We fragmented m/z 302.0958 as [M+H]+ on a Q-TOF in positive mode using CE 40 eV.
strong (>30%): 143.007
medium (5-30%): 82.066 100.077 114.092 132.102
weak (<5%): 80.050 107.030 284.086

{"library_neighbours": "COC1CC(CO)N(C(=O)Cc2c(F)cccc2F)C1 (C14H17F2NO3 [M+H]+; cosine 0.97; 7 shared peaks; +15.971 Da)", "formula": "C14H17ClFNO3", "precursor_ion": "C14H18ClFNO3+", "fragments": "143.007 C7H5ClF+, 132.102 C6H14NO2+, 82.066 C5H8N+", "smiles": "COC1CC(CO)N(C(=O)Cc2ccc(F)cc2Cl)C1"}
